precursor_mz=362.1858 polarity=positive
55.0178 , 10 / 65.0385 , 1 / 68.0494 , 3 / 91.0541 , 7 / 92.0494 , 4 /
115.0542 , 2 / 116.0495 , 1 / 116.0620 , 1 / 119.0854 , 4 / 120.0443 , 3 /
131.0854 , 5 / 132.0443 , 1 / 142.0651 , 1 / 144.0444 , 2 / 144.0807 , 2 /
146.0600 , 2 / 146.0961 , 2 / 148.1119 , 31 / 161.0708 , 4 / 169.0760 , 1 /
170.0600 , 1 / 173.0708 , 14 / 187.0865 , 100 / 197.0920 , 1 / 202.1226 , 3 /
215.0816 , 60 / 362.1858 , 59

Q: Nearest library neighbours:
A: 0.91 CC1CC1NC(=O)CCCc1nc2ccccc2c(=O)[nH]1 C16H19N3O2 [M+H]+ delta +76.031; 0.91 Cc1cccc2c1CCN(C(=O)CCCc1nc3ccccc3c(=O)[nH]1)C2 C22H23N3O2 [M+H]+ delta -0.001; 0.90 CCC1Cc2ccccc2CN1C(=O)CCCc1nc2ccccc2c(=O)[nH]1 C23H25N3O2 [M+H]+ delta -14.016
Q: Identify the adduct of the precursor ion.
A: [M+H]+
Q: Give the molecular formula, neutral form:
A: C22H23N3O2
Q: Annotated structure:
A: C(CCc1nc2ccccc2c(=O)[nH]1)C(=O)N1Cc2ccccc2C(C)C1
Q: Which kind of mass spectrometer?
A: Orbitrap ID-X, MSn scans merged into one pseudo-MS2
Q: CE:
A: merged NCE 15/20/30/40/60
